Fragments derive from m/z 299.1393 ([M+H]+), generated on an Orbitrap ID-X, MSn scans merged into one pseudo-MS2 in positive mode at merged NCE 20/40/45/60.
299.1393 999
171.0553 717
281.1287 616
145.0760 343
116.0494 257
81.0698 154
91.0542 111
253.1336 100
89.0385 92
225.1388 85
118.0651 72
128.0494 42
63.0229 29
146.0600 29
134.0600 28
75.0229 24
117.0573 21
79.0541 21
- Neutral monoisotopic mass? 298.1317
- Possible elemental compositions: C9H20ClFN6O2 (0.0 ppm), C17H18N2O3 (+0.9 ppm), C10H18N8OS (-1.4 ppm), C15H20F2N2S (+1.7 ppm), C11H19N6O2P (+4.4 ppm); 16 CHNOPSFCl formulas within 5 ppm
- What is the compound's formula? C17H18N2O3
- Parent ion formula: C17H19N2O3+
- Suggested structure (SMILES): O=C(O)C1CCCCC1C(=O)Nc1cnc2ccccc2c1
